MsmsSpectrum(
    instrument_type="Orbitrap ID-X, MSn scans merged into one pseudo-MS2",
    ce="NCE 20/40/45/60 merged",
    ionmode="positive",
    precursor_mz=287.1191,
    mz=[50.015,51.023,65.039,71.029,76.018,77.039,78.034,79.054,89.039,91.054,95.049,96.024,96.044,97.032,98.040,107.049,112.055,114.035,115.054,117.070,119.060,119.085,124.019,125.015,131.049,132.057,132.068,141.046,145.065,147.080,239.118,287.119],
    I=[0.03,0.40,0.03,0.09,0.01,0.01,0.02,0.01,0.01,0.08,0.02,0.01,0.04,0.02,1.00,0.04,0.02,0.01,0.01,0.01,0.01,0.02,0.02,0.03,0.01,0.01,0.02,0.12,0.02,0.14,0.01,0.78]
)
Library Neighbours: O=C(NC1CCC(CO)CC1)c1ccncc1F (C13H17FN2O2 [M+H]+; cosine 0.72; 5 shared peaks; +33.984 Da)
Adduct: [M+H]+
Neutral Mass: 286.1118
Candidate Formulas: C16H15FN2O2 (+0.2 ppm), C9H23N2O4PS (+0.7 ppm), C11H16ClFN6 (+3.2 ppm), C19H14N2O (+4.2 ppm); 16 CHNOPSFCl formulas within 5 ppm
Formula: C16H15FN2O2
Diagnostic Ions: 91.054 = benzyl/tropylium
Rdbe: 10
Groups: amide; benzene ring; pyridine; aryl fluoride
Smiles: O=C(NC1CCc2ccccc2OC1)c1ccncc1F
